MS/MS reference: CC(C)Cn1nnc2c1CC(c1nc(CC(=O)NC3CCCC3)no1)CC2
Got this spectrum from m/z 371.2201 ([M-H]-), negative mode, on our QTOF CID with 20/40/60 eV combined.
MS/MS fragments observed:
139.0880=45 = C7H11N2O-
166.0746=18
167.0831=52 = C8H11N2O2-
233.1434=5
260.1524=3 = C13H18N5O-
289.2053=3
344.2091=100 = C18H26N5O2-
371.2228=5 = C19H27N6O2-
